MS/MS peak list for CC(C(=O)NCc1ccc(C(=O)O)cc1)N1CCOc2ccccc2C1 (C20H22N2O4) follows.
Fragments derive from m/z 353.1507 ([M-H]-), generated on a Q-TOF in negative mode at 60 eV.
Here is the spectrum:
77.0400   31
86.0614   42
93.0354   90
96.0463   50
97.0409   105
106.0423   57
107.0507   236
111.0560   198
113.0717   999
Collision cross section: 188.4
